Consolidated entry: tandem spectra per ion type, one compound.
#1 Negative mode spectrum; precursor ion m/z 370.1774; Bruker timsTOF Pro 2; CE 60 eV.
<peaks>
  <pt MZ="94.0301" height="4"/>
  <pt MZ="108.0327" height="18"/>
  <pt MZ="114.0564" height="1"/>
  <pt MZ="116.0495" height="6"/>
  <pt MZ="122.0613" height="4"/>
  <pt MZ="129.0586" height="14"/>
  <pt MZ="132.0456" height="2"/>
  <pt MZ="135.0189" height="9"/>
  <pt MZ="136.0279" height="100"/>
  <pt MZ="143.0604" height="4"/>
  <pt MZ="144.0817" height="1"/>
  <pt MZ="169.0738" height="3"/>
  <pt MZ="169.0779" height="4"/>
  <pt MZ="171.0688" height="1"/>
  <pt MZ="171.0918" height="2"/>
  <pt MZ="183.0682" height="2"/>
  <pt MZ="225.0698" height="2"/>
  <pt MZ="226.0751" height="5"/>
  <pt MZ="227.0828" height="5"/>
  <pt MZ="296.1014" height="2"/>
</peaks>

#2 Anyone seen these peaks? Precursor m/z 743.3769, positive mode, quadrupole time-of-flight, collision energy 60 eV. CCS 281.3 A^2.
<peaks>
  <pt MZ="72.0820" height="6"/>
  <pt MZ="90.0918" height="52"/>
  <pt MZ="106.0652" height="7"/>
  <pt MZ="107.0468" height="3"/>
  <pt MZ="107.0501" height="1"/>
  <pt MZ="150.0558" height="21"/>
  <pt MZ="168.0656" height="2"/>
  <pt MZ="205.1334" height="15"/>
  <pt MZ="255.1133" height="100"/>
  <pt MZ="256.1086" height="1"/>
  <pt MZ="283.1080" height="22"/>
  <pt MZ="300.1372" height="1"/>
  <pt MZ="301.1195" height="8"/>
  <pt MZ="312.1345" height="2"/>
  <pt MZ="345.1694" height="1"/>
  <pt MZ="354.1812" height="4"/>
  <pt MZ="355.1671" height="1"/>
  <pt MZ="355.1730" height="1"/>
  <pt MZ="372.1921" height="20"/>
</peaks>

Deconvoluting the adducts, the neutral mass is 371.1847 from 370.1774 as [M-H]-; 371.1848 from 743.3769 as [2M+H]+.
Question: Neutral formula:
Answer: C20H25N3O4
Question: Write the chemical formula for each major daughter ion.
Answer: from the [M-H]- precursor, 136.0279 C6H4N2O2-, 135.0189 C6H3N2O2-, 129.0586 C9H7N-, 116.0495 C8H6N-, 108.0327 C5H4N2O-
Question: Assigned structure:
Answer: CCC(CO)NC(=O)Cc1ccc(NC(=O)c2coc(C3CCC3)n2)cc1
